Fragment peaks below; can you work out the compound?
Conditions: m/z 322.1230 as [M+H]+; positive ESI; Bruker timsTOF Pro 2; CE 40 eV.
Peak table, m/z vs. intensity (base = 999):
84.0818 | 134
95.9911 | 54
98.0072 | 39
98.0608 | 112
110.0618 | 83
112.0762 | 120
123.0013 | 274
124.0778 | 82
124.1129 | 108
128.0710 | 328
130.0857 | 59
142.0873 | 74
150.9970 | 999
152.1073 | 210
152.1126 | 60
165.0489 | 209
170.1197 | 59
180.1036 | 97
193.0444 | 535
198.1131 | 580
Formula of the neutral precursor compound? C15H19N3O3S
Enter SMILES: O=C(O)C1CCCN(CCCc2nc(-c3cccs3)no2)C1
